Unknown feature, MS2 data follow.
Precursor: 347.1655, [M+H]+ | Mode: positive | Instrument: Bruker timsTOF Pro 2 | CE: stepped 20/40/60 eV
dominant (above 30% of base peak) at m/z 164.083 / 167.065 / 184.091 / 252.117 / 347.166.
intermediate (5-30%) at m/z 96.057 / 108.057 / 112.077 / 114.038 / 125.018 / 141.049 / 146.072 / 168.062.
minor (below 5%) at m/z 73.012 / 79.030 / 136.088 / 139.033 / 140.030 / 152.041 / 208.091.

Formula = C16H22N6OS
Rdbe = 9
Smiles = Cc1csc(N2CCN(C(=O)CCCNc3ncccn3)CC2)n1
